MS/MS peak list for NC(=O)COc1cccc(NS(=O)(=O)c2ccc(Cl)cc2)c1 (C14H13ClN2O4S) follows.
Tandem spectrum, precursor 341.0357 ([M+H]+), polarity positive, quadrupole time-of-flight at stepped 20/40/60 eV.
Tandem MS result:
strong (>30%): 109.0525 111.0001 [C6H4Cl+] 149.0478 284.0150 [C12H11ClNO3S+]
medium (5-30%): 108.0449 [C6H6NO+] 121.0520 174.9614 [C6H4ClO2S+] 196.0761 197.0835 296.0151 [C13H11ClNO3S+]
Ion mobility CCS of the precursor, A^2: 176.4
